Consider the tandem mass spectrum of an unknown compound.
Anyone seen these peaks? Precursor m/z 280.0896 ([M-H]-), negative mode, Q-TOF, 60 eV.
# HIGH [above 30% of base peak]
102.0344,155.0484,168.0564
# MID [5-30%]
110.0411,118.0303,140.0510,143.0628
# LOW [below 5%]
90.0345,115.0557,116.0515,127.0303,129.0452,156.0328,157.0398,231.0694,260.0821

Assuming [M-H]-, subtracting the adduct gives 280.0896 + 1.0073 = 281.0969 Da for the neutral.
Q: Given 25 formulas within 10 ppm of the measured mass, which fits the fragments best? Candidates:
C16H12FN3O +1.6 ppm, 100%
C13H13F2N3O2 -2.5 ppm, 100%
C14H17FNO2P -4.3 ppm, 98%
C9H9F2N9 +7.0 ppm, 97%
C11H15N5O2S +7.9 ppm, 99%
Fragment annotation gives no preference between C16H12FN3O and C13H13F2N3O2; C16H12FN3O is the formula (+1.6 ppm, RDBE 12).
Interpretation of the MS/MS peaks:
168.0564 C10H6N3-, loss of C6H5FO
118.0303 C7H4NO-, loss of C9H7FN2
110.0411 C6H5FN-, loss of C10H6N2O
102.0344 C7H4N-, loss of C9H7FN2O
90.0345 C6H4N-, loss of C10H7FN2O
Fragment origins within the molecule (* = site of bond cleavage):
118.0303 *C(=O)Nc1ccccc1*
110.0411 *Nc1ccccc1F
90.0345 *Nc1ccccc1*
The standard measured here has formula C16H12FN3O and structure O=C(Nc1ccccc1F)c1cc(-c2ccccc2)[nH]n1.
